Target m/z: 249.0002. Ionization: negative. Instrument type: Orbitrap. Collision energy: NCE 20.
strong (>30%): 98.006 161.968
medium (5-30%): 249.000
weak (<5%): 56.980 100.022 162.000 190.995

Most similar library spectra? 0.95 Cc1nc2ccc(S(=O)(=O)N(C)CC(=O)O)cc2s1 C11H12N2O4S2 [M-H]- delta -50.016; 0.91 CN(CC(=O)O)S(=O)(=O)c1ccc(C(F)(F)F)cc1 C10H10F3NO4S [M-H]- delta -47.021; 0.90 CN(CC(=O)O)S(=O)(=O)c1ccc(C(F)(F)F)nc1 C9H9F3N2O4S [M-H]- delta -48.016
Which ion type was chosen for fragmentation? [M-H]-
Assigned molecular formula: C7H10N2O4S2
Fragment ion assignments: 190.995 C5H7N2O2S2-; 161.968 C4H4NO2S2-; 98.006 C4H4NS-
Enter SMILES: Cc1ncc(S(=O)(=O)N(C)CC(=O)O)s1
